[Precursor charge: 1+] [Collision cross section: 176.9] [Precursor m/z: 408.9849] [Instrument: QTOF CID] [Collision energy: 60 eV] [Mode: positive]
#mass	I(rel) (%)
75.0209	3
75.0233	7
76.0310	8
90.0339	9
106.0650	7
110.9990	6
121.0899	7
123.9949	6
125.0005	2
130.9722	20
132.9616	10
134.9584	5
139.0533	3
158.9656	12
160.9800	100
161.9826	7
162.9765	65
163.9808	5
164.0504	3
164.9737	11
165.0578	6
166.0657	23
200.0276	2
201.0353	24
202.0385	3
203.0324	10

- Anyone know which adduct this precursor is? [M+H]+
- Can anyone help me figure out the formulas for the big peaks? 123.9949 C6H3ClN+, 110.9990 C6H4Cl+, 90.0339 C6H4N+, 76.0310 C6H4+, 75.0233 C6H3+
- Chemical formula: C14H14Cl2N2O4S2
- Determine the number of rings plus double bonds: 8
- Which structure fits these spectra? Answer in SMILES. CN(C)S(=O)(=O)c1cccc(S(=O)(=O)Nc2cc(Cl)ccc2Cl)c1
